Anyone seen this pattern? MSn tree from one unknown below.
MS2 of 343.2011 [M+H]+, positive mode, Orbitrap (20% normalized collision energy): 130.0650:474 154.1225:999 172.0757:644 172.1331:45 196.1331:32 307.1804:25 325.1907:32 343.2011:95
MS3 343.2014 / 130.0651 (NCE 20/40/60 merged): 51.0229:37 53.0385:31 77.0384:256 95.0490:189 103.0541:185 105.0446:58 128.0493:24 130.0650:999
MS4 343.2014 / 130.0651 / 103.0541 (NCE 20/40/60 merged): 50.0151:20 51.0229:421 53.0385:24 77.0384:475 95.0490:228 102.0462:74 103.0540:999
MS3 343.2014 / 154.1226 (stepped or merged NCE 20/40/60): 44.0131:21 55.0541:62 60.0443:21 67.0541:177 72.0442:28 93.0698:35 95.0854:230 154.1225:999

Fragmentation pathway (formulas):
C20H27N2O3+, minus C11H19NO3 gives C9H8N+, minus CHN gives C8H7+
C20H27N2O3+, minus C11H11NO2 gives C9H16NO+
Composition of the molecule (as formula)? C20H26N2O3
Class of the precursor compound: Carboxylic acids and derivatives / Amino acids, peptides, and analogues
Structure, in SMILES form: O=C(O)CC1(CNC(=O)CCc2c[nH]c3ccccc23)CCCCC1
Common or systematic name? [1-({[3-(1H-indol-3-yl)propanoyl]amino}methyl)cyclohexyl]acetic acid
